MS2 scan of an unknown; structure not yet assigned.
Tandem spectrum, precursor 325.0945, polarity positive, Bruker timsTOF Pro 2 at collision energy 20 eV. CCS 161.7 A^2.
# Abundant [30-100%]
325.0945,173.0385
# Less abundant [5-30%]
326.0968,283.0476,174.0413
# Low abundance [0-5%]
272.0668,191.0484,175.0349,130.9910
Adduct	[M+H]+
Neutral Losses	C3H6 (propene) to 283.0476
Formula	C11H15F3N4O2S
Smiles	CC(C)n1cnc(S(=O)(=O)N(CCC#N)CC(F)(F)F)c1
Name	N-(2-cyanoethyl)-1-(propan-2-yl)-N-(2,2,2-trifluoroethyl)-1H-imidazole-4-sulfonamide
